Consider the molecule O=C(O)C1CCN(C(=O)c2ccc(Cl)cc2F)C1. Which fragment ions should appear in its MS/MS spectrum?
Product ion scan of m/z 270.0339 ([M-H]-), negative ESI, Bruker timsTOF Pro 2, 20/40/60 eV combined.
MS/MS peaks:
{"msms": [[108.9848, 372], [128.9909, 999], [226.0437, 201], [270.0336, 382]]}
Collision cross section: 171.7
